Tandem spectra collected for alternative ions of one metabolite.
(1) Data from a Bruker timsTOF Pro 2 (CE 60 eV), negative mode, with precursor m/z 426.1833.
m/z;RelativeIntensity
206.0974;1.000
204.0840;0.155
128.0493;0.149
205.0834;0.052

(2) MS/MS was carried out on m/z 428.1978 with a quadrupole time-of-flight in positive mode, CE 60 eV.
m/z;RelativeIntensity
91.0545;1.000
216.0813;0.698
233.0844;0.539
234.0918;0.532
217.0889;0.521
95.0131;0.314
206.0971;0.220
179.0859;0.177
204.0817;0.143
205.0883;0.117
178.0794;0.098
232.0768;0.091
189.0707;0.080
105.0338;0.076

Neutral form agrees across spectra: 427.1906 from 426.1833 as [M-H]-, 427.1905 from 428.1978 as [M+H]+.
{"formula": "C26H25N3O3", "fragments": "from the [M-H]- precursor, 206.0974 C15H12N-; 128.0493 C9H6N-", "smiles": "c12ccccc1n(Cc1ccccc1)c(C(=O)NC1CCN(C(=O)c3ccco3)CC1)c2"}
